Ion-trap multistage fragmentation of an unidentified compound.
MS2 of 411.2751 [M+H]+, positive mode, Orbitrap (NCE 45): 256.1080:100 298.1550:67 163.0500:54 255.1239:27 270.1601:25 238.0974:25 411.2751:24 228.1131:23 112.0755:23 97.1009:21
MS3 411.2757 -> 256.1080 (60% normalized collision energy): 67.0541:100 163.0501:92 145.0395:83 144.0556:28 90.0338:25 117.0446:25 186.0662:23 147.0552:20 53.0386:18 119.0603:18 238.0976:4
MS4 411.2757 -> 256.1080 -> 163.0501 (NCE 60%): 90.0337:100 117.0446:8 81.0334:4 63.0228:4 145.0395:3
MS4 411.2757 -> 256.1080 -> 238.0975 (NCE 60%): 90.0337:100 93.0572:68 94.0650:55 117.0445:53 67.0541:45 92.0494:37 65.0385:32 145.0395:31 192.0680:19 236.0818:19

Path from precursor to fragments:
C24H35N4O2+ -(C10H21N)-> C14H14N3O2+ -(H2O)-> C14H12N3O+
Anyone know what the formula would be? C24H34N4O2. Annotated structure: c12ccccc1nc(N1CCCC(C(=O)NC3CCCCC3C)C1)c(OCCC)n2.
